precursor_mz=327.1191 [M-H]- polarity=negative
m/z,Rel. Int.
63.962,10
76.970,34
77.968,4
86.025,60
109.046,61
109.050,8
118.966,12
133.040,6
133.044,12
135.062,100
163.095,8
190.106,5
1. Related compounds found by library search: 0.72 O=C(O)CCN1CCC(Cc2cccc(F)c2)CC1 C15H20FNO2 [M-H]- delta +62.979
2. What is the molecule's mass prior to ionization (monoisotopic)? 328.1257
3. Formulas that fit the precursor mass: C9H21ClN6O5 (+0.6 ppm), C12H22F2N2O4S (-1.4 ppm), C15H21FN2O3S (+2.1 ppm), C12H26Cl2N4S (+2.6 ppm), C13H26FO4PS (-3.0 ppm); 59 CHNOPSFCl formulas within 10 ppm
4. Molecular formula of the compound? C15H21FN2O3S
5. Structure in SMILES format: c1cc(CC2CCN(C(=O)CS(=O)(=O)NC)CC2)ccc1F
6. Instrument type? Bruker timsTOF Pro 2
7. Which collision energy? 60 eV
8. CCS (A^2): 177.6
